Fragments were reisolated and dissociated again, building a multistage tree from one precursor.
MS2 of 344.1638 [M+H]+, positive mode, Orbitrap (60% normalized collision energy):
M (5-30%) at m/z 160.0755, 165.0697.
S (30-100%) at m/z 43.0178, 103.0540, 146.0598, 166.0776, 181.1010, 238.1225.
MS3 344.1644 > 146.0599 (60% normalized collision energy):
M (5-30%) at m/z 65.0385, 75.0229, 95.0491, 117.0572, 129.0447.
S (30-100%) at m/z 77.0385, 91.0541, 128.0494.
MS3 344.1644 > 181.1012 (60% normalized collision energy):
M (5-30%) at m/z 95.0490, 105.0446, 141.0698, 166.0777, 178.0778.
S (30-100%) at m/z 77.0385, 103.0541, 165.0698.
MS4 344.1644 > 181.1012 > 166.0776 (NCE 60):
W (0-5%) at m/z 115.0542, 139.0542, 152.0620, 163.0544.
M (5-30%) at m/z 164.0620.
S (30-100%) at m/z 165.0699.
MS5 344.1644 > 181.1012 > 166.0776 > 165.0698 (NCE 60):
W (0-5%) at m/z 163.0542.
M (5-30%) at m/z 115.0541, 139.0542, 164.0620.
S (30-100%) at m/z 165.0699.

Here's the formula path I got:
C23H22NO2+ -(C14H14O)-> C9H8NO+
C23H22NO2+ -(C9H9NO2)-> C14H13+ -(CH3)-> C13H10+ -(H)-> C13H9+
Which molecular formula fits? C23H21NO2. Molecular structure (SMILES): CC(=O)c1cccc(NC(=O)C(C)(c2ccccc2)c2ccccc2)c1.
